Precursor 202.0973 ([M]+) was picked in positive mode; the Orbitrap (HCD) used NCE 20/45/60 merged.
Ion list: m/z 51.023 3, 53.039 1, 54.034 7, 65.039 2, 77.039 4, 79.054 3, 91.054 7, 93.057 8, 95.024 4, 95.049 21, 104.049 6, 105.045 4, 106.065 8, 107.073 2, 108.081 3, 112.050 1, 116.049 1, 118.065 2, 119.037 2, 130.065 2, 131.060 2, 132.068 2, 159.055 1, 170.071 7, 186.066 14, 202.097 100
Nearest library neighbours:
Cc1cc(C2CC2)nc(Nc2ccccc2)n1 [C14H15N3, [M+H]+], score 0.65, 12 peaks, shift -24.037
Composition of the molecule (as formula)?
C11H12N3O+
Structure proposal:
COc1cc(N)cn[n+]1-c1ccccc1
So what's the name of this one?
amezinium
